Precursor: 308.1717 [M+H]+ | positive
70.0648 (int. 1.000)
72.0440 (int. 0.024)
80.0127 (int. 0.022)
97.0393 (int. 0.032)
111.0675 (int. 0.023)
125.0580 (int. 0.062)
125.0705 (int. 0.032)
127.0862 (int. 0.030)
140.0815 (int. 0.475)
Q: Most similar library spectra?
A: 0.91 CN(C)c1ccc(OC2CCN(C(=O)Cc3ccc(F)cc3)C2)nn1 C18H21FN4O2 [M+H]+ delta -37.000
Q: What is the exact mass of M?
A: 307.1644
Q: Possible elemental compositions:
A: C14H21N5O3 (-0.1 ppm), C12H23F2N5S (+0.7 ppm), C11H22FN5O4 (-3.8 ppm), C9H21F4N5O2 (+4.2 ppm), C13H25NO7 (+4.3 ppm); 7 CHNOPSFCl formulas within 5 ppm
Q: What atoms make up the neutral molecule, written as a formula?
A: C14H21N5O3
Q: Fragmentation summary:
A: 140.0815 C6H10N3O+, 125.0705 C6H9N2O+, 125.0580 C5H7N3O+, 97.0393 C4H5N2O+, 70.0648 C4H8N+
Q: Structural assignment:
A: CC(=O)NCC(=O)N1CCC(Oc2ccc(N(C)C)nn2)C1
Q: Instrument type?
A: Orbitrap ID-X
Q: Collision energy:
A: 60% (normalized)
